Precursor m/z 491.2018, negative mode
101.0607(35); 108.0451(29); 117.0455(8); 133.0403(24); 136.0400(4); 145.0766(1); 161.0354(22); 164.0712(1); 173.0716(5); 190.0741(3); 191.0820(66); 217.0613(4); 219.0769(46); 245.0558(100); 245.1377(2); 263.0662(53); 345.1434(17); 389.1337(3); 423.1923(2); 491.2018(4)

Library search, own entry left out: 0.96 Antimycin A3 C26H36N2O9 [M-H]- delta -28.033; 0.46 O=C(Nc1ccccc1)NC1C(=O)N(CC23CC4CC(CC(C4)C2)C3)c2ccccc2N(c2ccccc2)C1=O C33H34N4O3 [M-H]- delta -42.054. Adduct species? [M-H]-. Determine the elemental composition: C24H32N2O9. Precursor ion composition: C24H31N2O9-. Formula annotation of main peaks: 263.0662 C12H11N2O5-; 245.0558 C12H9N2O4-; 219.0769 C11H11N2O3-; 191.0820 C10H11N2O2-; 101.0607 C5H9O2-. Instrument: Orbitrap ID-X. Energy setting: merged NCE 20/30/60.
